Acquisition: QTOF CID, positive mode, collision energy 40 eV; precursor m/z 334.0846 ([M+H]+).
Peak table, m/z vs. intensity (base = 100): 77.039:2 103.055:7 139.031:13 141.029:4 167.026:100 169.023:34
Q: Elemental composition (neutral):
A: C17H16ClNO4
Q: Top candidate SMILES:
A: Cc1cc(Cl)c(C(=O)Nc2cccc(OCC(=O)O)c2)cc1C
